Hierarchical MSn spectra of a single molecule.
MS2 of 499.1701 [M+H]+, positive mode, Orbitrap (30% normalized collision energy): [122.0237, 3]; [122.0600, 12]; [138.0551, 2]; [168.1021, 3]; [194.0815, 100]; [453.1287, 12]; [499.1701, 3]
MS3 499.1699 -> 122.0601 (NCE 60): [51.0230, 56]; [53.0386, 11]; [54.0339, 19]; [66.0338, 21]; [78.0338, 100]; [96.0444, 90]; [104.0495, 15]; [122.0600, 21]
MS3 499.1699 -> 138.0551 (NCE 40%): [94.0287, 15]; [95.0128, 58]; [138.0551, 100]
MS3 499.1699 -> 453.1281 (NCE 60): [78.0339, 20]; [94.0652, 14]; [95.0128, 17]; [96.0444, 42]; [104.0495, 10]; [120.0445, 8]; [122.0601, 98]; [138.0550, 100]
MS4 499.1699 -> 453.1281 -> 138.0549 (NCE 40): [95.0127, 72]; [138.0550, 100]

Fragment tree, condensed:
C24H22F3N6O3+ -(C17H14F3N5O2)-> C7H8NO+
C24H22F3N6O3+ -(C17H14F3N5O)-> C7H8NO2+
C24H22F3N6O3+ -(C2H6O)-> C22H16F3N6O2+ -(C15H8F3N5)-> C7H8NO2+
Predicted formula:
C24H21F3N6O3
Structural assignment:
CCOCCn1cc(C(=O)Nc2ccc(-n3nc(-c4cccnc4)cc3C(F)(F)F)cn2)ccc1=O
